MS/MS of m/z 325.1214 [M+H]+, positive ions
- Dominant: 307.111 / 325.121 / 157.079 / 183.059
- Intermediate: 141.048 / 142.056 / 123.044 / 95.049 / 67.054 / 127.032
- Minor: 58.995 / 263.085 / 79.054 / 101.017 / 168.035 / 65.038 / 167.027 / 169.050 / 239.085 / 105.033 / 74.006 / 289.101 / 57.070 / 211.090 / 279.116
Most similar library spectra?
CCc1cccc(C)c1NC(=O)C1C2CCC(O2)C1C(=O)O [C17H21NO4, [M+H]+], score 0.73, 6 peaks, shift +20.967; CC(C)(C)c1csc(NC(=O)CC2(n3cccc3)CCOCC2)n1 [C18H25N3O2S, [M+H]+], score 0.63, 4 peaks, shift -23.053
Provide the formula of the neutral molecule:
C15H20N2O4S
RDB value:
7
Which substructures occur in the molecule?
carboxylic acid; amide; thiazole
2D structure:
CC(C)(C)c1csc(NC(=O)C2C3CCC(O3)C2C(=O)O)n1
Instrument:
Orbitrap ID-X, MSn scans merged into one pseudo-MS2
Which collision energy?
merged NCE 20/30/40/60
